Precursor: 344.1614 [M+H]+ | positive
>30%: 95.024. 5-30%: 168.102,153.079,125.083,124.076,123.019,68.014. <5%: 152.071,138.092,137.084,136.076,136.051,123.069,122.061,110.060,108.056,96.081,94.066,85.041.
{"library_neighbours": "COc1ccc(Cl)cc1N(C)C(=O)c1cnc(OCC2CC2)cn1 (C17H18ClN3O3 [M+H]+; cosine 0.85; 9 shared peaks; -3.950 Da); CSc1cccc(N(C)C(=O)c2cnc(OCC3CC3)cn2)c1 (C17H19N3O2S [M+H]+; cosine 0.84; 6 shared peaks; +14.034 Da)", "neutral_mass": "343.1532", "candidate_formulas": "C19H17N7 (-1.2 ppm), C18H21N3O4 (+2.7 ppm), C16H18FN7O (-4.6 ppm), C13H27F2N3OS2 (-6.5 ppm), C15H23ClFN5O (-9.9 ppm); 51 CHNOPSFCl formulas within 10 ppm", "formula": "C18H21N3O4", "rdbe": "10", "groups": "amide; methoxy; benzene ring", "name": "5-(cyclopropylmethoxy)-N-(3,5-dimethoxyphenyl)-N-methylpyrazine-2-carboxamide", "smiles": "COc1cc(OC)cc(N(C)C(=O)c2cnc(OCC3CC3)cn2)c1", "instrument": "Bruker timsTOF Pro 2", "collision_energy": "60 eV", "ccs": "185.3"}
